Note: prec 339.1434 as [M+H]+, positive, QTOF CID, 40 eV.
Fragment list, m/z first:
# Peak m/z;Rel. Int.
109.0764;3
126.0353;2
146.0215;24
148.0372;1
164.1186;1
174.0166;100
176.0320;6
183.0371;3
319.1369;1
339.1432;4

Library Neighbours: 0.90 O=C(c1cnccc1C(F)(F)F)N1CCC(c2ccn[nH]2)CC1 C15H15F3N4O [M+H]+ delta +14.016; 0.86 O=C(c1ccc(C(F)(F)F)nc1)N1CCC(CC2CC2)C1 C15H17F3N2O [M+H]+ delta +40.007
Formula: C16H17F3N4O
Fragments: 183.0371 C8H5F2N2O+; 176.0320 C7H5F3NO+; 174.0166 C7H3F3NO+; 146.0215 C6H3F3N+; 109.0764 C6H9N2+
Groups: amide, pyridine, piperidine, pyrazole, trifluoromethyl
Smiles: Cn1nccc1C1CCN(C(=O)c2cnccc2C(F)(F)F)CC1
